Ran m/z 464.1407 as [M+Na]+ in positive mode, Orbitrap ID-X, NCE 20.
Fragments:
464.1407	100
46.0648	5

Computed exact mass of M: 441.1522. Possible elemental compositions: C23H24FN3O3S (-1.7 ppm), C23H21F2N3O4 (+3.3 ppm), C20H25F2N3O4S (-4.3 ppm); 109 CHNOPSFCl formulas within 5 ppm. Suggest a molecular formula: C23H24FN3O3S. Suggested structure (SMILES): COc1ccccc1OCC(=O)N1CCN(Cc2nc(-c3ccc(F)cc3)cs2)CC1.
